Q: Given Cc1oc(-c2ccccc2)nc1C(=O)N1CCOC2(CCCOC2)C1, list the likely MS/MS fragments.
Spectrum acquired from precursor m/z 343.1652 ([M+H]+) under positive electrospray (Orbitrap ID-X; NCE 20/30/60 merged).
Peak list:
No.,Ion m/z,norm. int.,Annotation
1,43.0176,70,C2H3O+
2,69.0695,81,C5H9+
3,79.0539,86,C6H7+
4,97.0646,999,C6H9O+
5,116.0491,298,C8H6N+
6,144.0440,87,C9H6NO+
7,176.0705,64,
8,185.0708,26,C11H9N2O+
9,204.0655,208,C11H10NO3+
10,228.0584,73,
11,229.0976,115,C13H13N2O2+
12,247.1087,34,C13H15N2O3+
13,259.1082,64,C14H15N2O3+
14,343.1661,80,C19H23N2O4+
